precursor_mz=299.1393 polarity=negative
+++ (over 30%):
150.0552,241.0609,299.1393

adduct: [M-H]-
formula: C17H20N2O3
precursor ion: C17H19N2O3-
fragments: 241.0609 C13H9N2O3-; 150.0552 C8H8NO2-
smiles: CCCOc1ccc(CNC(=O)c2cccnc2)cc1OC
instrument: Orbitrap ID-X
collision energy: NCE 30%
